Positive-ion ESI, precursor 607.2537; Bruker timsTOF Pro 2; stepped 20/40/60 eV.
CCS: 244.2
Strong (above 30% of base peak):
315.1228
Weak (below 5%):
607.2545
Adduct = [2M+Na]+
Neutral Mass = 292.1324
Formula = C17H16N4O
Precursor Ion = C34H32N8NaO2+
